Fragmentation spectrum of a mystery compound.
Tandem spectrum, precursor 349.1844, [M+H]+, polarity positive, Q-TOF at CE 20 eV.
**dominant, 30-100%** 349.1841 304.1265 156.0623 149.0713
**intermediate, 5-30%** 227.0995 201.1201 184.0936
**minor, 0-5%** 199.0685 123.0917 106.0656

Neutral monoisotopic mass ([M+H]+): 349.1844 - 1.0073 = 348.1771 Da
Note: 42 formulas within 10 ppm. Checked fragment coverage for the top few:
C13H20N10O2 +0.2 ppm, 69%
C13H28N6OS2 +1.5 ppm, 74%
C10H24ClF3N8 +1.9 ppm, 69%
C18H22F2N4O +2.7 ppm, 100%
Formula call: C18H22F2N4O | +2.7 ppm | RDBE 9
Fragment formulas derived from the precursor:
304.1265 C16H16F2N3O+, loss of dimethylamine or ethylamine (C2H7N)
227.0995 C11H13F2N2O+, loss of C7H10N2
201.1201 C10H15F2N2+, loss of C8H8N2O
199.0685 C9H9F2N2O+, loss of C9H14N2
184.0936 C10H12F2N+, loss of C8H11N3O
156.0623 C8H8F2N+, loss of C10H15N3O
149.0713 C8H9N2O+, loss of C10H14F2N2
These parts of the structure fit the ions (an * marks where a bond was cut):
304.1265 *C(CNC(=O)NC(C)c1cccnc1)c1c(F)cccc1F
227.0995 *C(=O)NCC(c1c(F)cccc1F)N(C)C
201.1201 *NCC(c1c(F)cccc1F)N(C)C
199.0685 *NC(=O)NCC(*)c1c(F)cccc1F
Everything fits CC(NC(=O)NCC(c1c(F)cccc1F)N(C)C)c1cccnc1, a C18H22F2N4O molecule.
